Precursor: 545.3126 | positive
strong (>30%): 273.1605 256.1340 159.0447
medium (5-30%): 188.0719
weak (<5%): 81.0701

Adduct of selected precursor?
[2M+H]+
Give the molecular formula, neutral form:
C16H20N2O2
What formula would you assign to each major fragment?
273.1605 C16H21N2O2+, 256.1340 C16H18NO2+, 188.0719 C11H10NO2+, 159.0447 C10H7O2+
Which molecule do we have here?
4-methyl-1-(5-methyl-1-benzofuran-2-carbonyl)piperidin-4-amine
SMILES:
Cc1ccc2oc(C(=O)N3CCC(C)(N)CC3)cc2c1
Instrument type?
Bruker timsTOF Pro 2
CE:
20/40/60 eV combined
CCS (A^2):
291.1
